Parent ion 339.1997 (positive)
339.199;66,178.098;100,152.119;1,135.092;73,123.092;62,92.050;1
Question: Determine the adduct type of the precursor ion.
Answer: [M+H]+
Question: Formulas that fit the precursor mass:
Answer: C17H24F2N4O (+1.8 ppm), C16H29ClF2N2O (-3.6 ppm), C10H27N8O3P (-5.8 ppm); 29 CHNOPSFCl formulas within 10 ppm
Question: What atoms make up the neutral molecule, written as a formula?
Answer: C17H24F2N4O
Question: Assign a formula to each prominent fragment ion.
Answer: 178.098 C9H12N3O+, 135.092 C8H11N2+, 123.092 C7H11N2+
Question: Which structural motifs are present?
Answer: urea; pyridine
Question: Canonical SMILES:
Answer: CN(C)c1ncccc1CNC(=O)NC1CCC2(CC1)CC2(F)F
Question: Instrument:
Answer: Bruker timsTOF Pro 2
Question: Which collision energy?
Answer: 20 eV
Question: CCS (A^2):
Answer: 186.4
